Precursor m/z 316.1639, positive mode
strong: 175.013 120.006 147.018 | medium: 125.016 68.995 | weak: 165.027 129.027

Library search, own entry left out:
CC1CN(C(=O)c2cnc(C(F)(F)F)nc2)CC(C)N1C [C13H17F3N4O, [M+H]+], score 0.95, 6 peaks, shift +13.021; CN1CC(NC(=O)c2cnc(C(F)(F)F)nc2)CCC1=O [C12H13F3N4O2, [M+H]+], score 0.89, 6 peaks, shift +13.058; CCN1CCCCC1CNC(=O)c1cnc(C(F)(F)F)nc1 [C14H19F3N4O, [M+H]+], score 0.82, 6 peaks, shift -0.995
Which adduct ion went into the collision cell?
[M+H]+
Enter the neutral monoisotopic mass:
315.1558
Which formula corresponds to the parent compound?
C15H20F3N3O
Substructures:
amide, piperidine, pyrimidine, trifluoromethyl
Can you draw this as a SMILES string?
CC(C)(C)C1CCCN(C(=O)c2cnc(C(F)(F)F)nc2)C1
MS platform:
Bruker timsTOF Pro 2
CE:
60 eV
CCS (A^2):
174.8
